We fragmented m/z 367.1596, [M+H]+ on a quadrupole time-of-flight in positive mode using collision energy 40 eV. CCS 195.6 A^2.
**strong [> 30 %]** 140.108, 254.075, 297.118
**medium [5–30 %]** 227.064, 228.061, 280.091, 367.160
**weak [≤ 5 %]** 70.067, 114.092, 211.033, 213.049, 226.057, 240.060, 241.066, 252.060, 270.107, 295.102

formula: C20H22N4OS
smiles: CC(C)C(=O)N1CCN(c2ncnc3sc(-c4ccccc4)cc23)CC1
